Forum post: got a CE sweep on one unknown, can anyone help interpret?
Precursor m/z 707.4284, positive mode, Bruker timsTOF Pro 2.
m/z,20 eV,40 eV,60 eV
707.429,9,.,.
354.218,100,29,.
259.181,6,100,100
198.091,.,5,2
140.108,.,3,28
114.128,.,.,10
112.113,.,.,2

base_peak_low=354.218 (C21H28N3O2+); base_peak_high=259.181 (C16H23N2O+)
Question: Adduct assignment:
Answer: [2M+H]+
Question: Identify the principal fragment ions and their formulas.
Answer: 354.218 C21H28N3O2+, 259.181 C16H23N2O+, 140.108 C8H14NO+, 114.128 C7H16N+
Question: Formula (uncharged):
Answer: C21H27N3O2
Question: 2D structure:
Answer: O=C(NCc1ccc(Cn2ccccc2=O)cc1)N1CCCCCCC1
